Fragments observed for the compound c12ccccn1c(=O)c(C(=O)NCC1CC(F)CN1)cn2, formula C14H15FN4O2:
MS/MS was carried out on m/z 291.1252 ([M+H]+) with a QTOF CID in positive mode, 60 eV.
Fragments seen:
  {"mz": 78.0344, "int": 100} "C5H4N+"
  {"mz": 102.0719, "int": 3} "C5H9FN+"
  {"mz": 105.0456, "int": 23}
  {"mz": 173.0358, "int": 6} "C9H5N2O2+"
